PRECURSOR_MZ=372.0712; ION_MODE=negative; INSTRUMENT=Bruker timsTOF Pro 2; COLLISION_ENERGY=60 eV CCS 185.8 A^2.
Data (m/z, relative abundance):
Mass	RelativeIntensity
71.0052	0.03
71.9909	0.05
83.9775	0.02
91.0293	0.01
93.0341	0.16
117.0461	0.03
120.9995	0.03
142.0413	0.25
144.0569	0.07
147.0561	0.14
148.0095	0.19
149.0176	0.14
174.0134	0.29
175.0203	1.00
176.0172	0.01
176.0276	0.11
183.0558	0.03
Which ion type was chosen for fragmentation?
[M-H]-
Neutral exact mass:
373.0809
Formula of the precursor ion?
C17H12F2N5OS-
The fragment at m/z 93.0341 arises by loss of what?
C11H7F2N5S
MolecularFormula:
C17H13F2N5OS
double_bond_equivalents:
13
What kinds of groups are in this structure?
aniline nitrogen; benzene ring; pyridine; imidazole
Compound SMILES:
FC(F)Oc1ccccc1CNc1nn2cc(-c3cccnc3)nc2s1
